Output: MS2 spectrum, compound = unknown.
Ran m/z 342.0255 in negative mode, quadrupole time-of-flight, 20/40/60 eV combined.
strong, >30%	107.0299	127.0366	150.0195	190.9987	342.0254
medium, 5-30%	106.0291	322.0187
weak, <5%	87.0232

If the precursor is [M-H]-, then M = 342.0255 + 1.0073 = 343.0328 Da.
Note: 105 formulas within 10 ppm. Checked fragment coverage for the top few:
C12H5F4N5O3 -0.2 ppm, 100%
C14H11F2NO5S +0.5 ppm, 100%
C9H6F5N5O4 -3.6 ppm, 100%
NOTE: C14H11F2NO5S and C12H5F4N5O3 tie on coverage -> reporting C14H11F2NO5S (+0.5 ppm, RDBE 9)
Annotated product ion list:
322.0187 C14H9FNO5S-, loss of hydrogen fluoride (FH)
150.0195 C5H6F2NS-, loss of C9H4O5
127.0366 C7H5F2-, loss of C7H5NO5S
107.0299 C7H4F-, loss of C7H6FNO5S
106.0291 C6H4NO-, loss of C8H6F2O4S
Which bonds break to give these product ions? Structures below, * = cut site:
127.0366 *c1cc(C)c(F)cc1F
106.0291 *Nc1ccc(*)cc1O
Best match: Cc1cc(S(=O)(=O)Nc2ccc(C(=O)O)cc2O)c(F)cc1F [C14H11F2NO5S]
